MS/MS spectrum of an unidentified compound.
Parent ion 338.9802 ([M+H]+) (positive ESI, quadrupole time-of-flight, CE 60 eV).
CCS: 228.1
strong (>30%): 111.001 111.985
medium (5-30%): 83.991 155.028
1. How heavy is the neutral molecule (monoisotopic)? 337.9725
2. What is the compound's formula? C13H11BrN2O2S
3. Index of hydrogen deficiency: 9
4. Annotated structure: O=C(c1cscn1)N1CCOc2ccc(Br)cc2C1
5. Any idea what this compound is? 7-bromo-4-(1,3-thiazole-4-carbonyl)-2,3,4,5-tetrahydro-1,4-benzoxazepine
